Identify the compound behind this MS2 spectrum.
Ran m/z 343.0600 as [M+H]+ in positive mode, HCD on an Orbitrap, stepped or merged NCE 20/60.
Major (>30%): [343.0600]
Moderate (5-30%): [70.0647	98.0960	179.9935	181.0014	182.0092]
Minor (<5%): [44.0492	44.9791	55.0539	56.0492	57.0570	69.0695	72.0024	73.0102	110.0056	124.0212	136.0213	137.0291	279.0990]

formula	C14H18N2O2S3
smiles	Cc1csc(-c2csc(S(=O)(=O)N3CCCCCC3)c2)n1
name	1-{[4-(4-METHYL-1,3-THIAZOL-2-YL)THIOPHEN-2-YL]SULFONYL}AZEPANE
